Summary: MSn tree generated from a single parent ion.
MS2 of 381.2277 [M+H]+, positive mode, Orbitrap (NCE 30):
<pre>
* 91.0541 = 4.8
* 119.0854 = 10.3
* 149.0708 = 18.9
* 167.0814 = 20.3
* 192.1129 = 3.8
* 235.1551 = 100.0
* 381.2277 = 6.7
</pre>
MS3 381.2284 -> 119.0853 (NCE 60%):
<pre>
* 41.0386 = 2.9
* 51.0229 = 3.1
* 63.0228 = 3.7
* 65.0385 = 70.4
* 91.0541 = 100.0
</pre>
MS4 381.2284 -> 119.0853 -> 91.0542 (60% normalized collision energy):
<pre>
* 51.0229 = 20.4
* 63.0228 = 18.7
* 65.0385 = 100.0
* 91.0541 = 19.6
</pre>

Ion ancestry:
C22H29N4O2+ -(C13H18N4O2)-> C9H11+ -(C2H4)-> C7H7+
{"formula": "C22H28N4O2", "smiles": "CCC(C(=O)N1CCN(C(=O)c2cc3n(n2)CCCC3)CC1)c1ccccc1"}
